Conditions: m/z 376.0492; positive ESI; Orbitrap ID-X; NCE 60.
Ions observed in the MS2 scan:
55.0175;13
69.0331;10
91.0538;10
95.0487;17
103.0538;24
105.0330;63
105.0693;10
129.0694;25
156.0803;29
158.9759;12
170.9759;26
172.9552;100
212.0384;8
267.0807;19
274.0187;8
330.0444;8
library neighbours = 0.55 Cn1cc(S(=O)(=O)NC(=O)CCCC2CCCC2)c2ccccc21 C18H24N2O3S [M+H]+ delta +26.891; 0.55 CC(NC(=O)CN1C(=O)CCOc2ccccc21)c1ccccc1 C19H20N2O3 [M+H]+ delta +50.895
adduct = [M+H]+
neutral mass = 375.0429
formula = C19H15Cl2NO3
fragments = 267.0807 C17H14ClN+; 156.0803 C11H10N+; 55.0175 C3H3O+
smiles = c1(-c2ccc(Cl)c(Cl)c2)nc(CCCC(=O)O)oc1-c1ccccc1
